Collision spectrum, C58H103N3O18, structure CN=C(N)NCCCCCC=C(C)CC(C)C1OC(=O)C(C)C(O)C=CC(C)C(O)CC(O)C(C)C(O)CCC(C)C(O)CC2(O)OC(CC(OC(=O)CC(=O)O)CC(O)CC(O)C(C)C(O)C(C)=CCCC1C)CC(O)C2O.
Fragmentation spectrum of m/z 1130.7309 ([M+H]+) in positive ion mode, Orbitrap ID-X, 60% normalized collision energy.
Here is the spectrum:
moderate [5–30 %]: 69.0697,91.0540,119.0853,121.1008,196.1809 | major [> 30 %]: 67.0540,79.0539,81.0696,93.0696,95.0852,100.0867,105.0696,107.0853,109.1009,374.3534
